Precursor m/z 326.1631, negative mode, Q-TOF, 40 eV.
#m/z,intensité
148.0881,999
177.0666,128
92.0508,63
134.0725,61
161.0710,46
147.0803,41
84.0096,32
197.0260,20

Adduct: [M-H]-
Formula: C17H21N5O2
Groups: amide; pyridine
Smiles: Cc1ncccc1C(=O)NCC1CCC(c2nc(C3CC3)n[nH]2)O1
